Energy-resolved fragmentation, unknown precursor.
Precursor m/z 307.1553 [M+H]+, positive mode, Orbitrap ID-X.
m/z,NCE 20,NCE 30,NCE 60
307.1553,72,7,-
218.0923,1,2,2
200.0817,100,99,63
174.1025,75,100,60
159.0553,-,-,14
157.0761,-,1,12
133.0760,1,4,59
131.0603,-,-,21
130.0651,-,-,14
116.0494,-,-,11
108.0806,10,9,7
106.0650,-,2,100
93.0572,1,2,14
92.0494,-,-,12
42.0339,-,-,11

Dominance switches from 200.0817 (C11H10N3O+) to 106.0650 (C7H8N+) across the collision energy range.
Which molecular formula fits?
C18H18N4O
Tentative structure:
c1cc(NC(=O)Nc2cc(C)nn2-c2ccccc2)ccc1C
